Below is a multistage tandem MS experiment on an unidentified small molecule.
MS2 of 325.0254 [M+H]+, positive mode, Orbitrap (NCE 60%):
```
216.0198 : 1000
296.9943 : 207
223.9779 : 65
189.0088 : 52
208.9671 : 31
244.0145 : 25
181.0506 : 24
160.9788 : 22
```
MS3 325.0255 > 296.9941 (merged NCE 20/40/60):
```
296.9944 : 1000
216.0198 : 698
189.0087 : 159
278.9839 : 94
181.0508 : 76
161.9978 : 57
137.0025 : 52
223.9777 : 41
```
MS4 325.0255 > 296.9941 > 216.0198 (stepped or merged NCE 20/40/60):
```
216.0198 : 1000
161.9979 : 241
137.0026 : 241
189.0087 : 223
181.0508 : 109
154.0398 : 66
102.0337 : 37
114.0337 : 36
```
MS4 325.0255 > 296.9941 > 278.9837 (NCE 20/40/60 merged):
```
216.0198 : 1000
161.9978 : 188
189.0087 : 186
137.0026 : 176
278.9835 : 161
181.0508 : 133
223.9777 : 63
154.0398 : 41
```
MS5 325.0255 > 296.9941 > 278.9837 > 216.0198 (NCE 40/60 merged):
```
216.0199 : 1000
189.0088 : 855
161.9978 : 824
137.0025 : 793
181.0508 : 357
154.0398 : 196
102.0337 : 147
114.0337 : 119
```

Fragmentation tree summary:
C13H11Cl2N4O2+ -(C2H4)-> C11H7Cl2N4O2+ -(CH2ClO2)-> C10H5ClN4+
C13H11Cl2N4O2+ -(C2H4)-> C11H7Cl2N4O2+ -(H2O)-> C11H5Cl2N4O+ -(CClO)-> C10H5ClN4+
Composition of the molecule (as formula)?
C13H10Cl2N4O2
Can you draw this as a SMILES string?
CCOC(=O)c1nn(-c2ccc(Cl)cc2Cl)c(N)c1C#N
